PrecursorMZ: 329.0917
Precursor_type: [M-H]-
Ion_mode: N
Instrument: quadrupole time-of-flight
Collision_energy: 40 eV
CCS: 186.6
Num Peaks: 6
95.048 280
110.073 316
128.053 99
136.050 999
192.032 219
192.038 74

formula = C15H15ClN6O
smiles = Cc1n[nH]c(C)c1NC(=O)Nc1ccn(-c2ccccc2Cl)n1
name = 1-[1-(2-chlorophenyl)-1H-pyrazol-3-yl]-3-(3,5-dimethyl-1H-pyrazol-4-yl)urea
